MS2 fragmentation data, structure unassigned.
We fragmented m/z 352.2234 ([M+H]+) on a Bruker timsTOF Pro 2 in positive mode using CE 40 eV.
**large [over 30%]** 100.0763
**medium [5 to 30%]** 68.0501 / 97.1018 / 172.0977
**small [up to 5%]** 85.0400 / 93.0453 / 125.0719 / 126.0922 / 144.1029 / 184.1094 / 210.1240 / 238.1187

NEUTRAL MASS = 351.2158
PRECURSOR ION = C18H30N3O4+
FRAGMENTS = 172.0977 C8H14NO3+; 100.0763 C5H10NO+; 68.0501 C4H6N+
FORMULA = C18H29N3O4
RDBE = 6
GROUPS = amide; methoxy; pyrrolidine
SMILES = COC1CC(c2nnc(C)o2)N(C(=O)C(C)OC2CCCC(C)C2)C1
